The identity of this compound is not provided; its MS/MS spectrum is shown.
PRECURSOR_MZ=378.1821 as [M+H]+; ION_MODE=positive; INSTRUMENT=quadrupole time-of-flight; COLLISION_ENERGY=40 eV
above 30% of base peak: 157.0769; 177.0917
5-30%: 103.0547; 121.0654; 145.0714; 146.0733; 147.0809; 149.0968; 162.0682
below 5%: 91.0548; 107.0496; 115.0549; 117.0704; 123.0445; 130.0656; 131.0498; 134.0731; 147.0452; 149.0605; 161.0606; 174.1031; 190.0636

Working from [M+H]+: M = 378.1821 - 1.0073 = 377.1748 Da.
Formula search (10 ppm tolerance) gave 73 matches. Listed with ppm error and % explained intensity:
C15H23N9OS +0.5 ppm, 100%
C13H25FN7O3P +2.0 ppm, 100%
C22H23N3O3 +2.3 ppm, 98%
C17H24ClN7O +4.6 ppm, 99%
C16H24N7O2P +5.1 ppm, 99%
Candidate C22H23N3O3 preferred (+2.3 ppm, RDBE 13); candidates such as C15H23N9OS achieve the same coverage only with more heteroatom kinds.
Given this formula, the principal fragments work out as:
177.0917 C11H13O2+, loss of C11H11N3O
162.0682 C8H8N3O+, loss of C14H16O2
157.0769 C10H9N2+, loss of C12H15NO3
149.0968 C10H13O+, loss of C12H11N3O2
147.0809 C10H11O+, loss of C12H13N3O2
146.0733 C8H8N3+, loss of C14H16O3
121.0654 C8H9O+, loss of C14H15N3O2
103.0547 C8H7+, loss of C14H17N3O3
91.0548 C7H7+, loss of C15H17N3O3; benzyl/tropylium
Interpreted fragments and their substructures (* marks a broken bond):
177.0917 *C1CC1c1cc(OC)ccc1OC
162.0682 *c1cnc(CNC(=O)C2CC2*)[nH]1
157.0769 *Cc1ncc(-c2ccccc2)[nH]1
The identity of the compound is COc1ccc(OC)c(C2CC2C(=O)NCc2ncc(-c3ccccc3)[nH]2)c1, formula C22H23N3O3.
